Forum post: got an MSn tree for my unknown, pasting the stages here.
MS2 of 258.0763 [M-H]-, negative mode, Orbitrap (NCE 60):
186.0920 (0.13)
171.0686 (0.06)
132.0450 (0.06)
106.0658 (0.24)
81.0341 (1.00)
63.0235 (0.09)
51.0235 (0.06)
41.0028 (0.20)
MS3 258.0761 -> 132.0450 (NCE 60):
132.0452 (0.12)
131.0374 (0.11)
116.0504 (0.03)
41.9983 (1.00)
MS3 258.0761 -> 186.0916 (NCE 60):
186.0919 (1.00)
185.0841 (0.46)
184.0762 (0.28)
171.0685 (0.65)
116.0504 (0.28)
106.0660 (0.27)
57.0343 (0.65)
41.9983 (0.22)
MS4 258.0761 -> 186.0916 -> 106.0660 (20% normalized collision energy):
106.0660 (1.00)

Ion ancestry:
C14H12NO4- -(C6H6O3)-> C8H6NO-
C14H12NO4- -(C2O3)-> C12H12NO- -(C5H4O)-> C7H8N-
Predicted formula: C14H13NO4. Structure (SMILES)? O=C(Nc1c(C)cccc1C(=O)O)c1ccoc1C.
